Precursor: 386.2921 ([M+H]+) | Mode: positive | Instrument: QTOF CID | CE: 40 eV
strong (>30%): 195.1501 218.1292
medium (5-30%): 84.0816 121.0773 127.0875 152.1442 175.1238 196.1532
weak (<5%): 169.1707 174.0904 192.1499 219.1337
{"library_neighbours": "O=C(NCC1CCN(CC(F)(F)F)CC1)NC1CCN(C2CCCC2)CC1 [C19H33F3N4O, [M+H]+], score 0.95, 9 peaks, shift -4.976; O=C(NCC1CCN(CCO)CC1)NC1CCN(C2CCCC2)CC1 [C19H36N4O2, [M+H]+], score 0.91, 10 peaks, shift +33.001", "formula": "C22H35N5O", "fragments": "218.1292 C12H16N3O+, 195.1501 C11H19N2O+, 127.0875 C6H11N2O+", "rdbe": "8", "smiles": "Cc1ccc(N2CCC(NC(=O)NC3CCN(C4CCCC4)CC3)CC2)nc1", "name": "1-(1-cyclopentylpiperidin-4-yl)-3-[1-(5-methylpyridin-2-yl)piperidin-4-yl]urea"}
